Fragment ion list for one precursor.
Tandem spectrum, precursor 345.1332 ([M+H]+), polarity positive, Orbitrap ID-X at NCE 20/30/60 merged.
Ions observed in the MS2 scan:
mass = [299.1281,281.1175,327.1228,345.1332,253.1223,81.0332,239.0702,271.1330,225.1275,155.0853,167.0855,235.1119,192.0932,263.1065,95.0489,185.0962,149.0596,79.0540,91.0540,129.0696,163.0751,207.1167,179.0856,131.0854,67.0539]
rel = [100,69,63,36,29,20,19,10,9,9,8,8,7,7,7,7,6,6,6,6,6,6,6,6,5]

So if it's [M+H]+, the molecule itself is 345.1332 - 1.0073 = 344.1259 Da.
Accurate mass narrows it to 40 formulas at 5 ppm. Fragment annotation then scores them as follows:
C19H20O6 -0.2 ppm, 98%
C9H18F2N6O6 +1.0 ppm, 95%
C12H20N6O4S -2.2 ppm, 97%
Result: C19H20O6 (-0.2 ppm, RDBE 10). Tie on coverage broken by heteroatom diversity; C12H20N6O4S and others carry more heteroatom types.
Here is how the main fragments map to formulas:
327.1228 C19H19O5+, loss of water (H2O)
299.1281 C18H19O4+, loss of formic acid (or H2O + CO) (CH2O2)
281.1175 C18H17O3+, loss of CH4O3
271.1330 C17H19O3+, loss of C2H2O3
253.1223 C17H17O2+, loss of C2H4O4
239.0702 C15H11O3+, loss of C4H10O3
225.1275 C16H17O+, loss of C3H4O5
155.0853 C12H11+, loss of C7H10O6
81.0332 C5H5O+, loss of C14H16O5
Putative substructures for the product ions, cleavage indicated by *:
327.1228 *C1C2OC(=O)C3=C2C(CCC3)C2(CC(c3ccoc3)OC2=O)C1C
81.0332 *C(*)c1ccoc1
Natural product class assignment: Terpenoids; Diterpenoids; Colensane and Clerodane diterpenoids
The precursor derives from Teucrin A (C19H20O6), SMILES CC1C(O)C2OC(=O)C3=C2C(CCC3)C12CC(c1ccoc1)OC2=O.
